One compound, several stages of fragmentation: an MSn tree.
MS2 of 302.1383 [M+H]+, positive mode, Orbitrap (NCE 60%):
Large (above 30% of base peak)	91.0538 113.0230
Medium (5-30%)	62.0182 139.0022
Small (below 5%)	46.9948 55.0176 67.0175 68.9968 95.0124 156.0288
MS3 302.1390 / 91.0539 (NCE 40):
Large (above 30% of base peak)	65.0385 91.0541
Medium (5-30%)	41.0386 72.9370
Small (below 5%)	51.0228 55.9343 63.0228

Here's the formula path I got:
C17H20NO4+, minus C10H13NO4 gives C7H7+
{"formula": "C17H19NO4", "smiles": "CCOc1coc(C(=O)NCCCc2ccccc2)cc1=O"}
